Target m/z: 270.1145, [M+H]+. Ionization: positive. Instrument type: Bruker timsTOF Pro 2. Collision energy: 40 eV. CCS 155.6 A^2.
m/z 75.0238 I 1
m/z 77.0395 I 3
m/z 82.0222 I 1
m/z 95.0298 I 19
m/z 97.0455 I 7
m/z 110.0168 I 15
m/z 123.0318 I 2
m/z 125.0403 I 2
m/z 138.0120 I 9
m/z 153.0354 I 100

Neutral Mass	269.1063
Formula	C13H16FNO4
Fragments	153.0354 C8H6FO2+; 110.0168 C6H3FO+; 95.0298 C6H4F+
Groups	ester; amide; methoxy; benzene ring; aryl fluoride
Name	methyl 2-[(5-fluoro-2-methoxyphenyl)formamido]-2-methylpropanoate
Smiles	COC(=O)C(C)(C)NC(=O)c1cc(F)ccc1OC
